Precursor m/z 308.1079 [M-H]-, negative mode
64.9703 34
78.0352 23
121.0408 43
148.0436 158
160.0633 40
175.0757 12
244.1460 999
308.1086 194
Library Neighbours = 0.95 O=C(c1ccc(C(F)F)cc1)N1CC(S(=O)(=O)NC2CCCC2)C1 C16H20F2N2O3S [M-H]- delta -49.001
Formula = C14H19N3O3S
Precursor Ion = C14H18N3O3S-
Fragments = 160.0633 C9H8N2O-, 148.0436 C5H10NO2S-, 121.0408 C6H5N2O-, 64.9703 HO2S-
Smiles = O=C(c1cccnc1)N1CC(S(=O)(=O)NC2CCCC2)C1
Name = N-cyclopentyl-1-(pyridine-3-carbonyl)azetidine-3-sulfonamide
Instrument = Bruker timsTOF Pro 2
Collision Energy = 20 eV
Ccs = 174.9
